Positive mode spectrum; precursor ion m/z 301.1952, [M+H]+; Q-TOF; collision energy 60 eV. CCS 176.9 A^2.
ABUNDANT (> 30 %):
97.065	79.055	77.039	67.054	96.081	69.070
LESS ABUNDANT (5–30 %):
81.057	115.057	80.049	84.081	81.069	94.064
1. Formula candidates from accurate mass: C15H28N2O2S (+2.6 ppm), C20H25FO (-3.4 ppm), C12H27ClF2N4 (-4.4 ppm), C17H26F2O2 (-7.2 ppm); 13 CHNOPSFCl formulas within 10 ppm
2. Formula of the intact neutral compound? C15H28N2O2S
3. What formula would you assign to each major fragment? 97.065 C6H9O+; 79.055 C6H7+; 77.039 C6H5+
4. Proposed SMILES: CSC1(CNC(=O)NCC2(C)CCCC2)CCOCC1
